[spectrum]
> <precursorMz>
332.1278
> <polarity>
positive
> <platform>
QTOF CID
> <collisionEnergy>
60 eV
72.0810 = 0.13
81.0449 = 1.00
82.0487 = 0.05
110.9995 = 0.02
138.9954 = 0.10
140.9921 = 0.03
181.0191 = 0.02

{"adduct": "[M+H]+", "candidate_formulas": "C16H18ClN5O (+1.6 ppm), C12H26ClNO5S (-4.5 ppm), C12H24F2NO3PS (+6.8 ppm), C17H13N7O (+7.1 ppm); 60 CHNOPSFCl formulas within 10 ppm", "formula": "C16H18ClN5O", "smiles": "CC(C)N(Cc1c[nH]cn1)Cc1nnc(-c2ccccc2Cl)o1", "name": "{[5-(2-chlorophenyl)-1,3,4-oxadiazol-2-yl]methyl}[(1H-imidazol-4-yl)methyl](propan-2-yl)amine"}
